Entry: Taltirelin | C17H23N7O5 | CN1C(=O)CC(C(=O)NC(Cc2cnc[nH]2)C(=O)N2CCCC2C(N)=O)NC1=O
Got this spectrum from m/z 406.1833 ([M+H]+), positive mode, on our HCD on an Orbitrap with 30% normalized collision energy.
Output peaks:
mz,intensity
70.0648,30
110.0709,23
115.0862,100
166.0607,2
264.1085,93
292.1039,69
406.1830,4
